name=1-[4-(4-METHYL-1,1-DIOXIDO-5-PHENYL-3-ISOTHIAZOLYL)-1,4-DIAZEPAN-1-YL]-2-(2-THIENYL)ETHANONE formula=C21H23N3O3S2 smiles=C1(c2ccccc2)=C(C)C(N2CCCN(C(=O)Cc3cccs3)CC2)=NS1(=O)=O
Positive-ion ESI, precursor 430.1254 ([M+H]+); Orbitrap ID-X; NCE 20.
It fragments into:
strong (>30%): 306.127 [C15H20N3O2S+] 430.126 [C21H24N3O3S2+]
medium (5-30%): 97.010 [C5H5S+] 125.005 [C6H5OS+]
